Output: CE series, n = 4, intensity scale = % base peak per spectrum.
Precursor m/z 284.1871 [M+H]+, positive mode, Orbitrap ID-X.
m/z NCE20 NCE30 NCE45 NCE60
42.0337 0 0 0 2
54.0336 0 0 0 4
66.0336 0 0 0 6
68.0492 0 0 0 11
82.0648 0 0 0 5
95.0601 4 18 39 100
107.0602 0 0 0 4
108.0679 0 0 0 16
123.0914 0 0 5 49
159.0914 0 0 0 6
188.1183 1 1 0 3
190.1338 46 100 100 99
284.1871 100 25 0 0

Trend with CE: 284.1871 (C16H22N5+) dominant early, 95.0601 (C5H7N2+) dominant late.
Give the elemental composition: C16H21N5
Best-matching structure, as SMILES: Cc1[nH]ncc1CN(C)c1nc(C2CC2)nc2c1CCC2
